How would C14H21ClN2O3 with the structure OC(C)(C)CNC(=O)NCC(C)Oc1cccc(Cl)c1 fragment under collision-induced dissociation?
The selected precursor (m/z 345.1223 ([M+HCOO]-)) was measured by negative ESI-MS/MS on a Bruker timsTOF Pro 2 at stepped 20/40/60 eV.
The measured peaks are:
{"Mz": [126.9958,184.0538,299.1158,345.1229], "height": [100,31,11,9]}
